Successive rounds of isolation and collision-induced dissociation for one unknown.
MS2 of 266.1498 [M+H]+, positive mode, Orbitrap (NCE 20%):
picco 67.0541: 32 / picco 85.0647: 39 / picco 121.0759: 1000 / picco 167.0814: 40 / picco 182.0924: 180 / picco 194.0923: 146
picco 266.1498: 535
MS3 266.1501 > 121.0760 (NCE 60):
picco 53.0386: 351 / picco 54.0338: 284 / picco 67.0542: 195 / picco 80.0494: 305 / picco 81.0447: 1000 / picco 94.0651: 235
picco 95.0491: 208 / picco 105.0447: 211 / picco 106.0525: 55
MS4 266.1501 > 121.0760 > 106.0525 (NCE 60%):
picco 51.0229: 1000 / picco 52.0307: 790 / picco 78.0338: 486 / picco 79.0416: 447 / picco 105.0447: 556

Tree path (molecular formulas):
C13H20N3O3+ -(C6H11NO3)-> C7H9N2+ -(CH3)-> C6H6N2+
Question: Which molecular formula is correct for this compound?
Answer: C13H19N3O3
Question: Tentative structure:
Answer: C1(C(=O)NOC2CCOCC2)CCCc2ccnn21
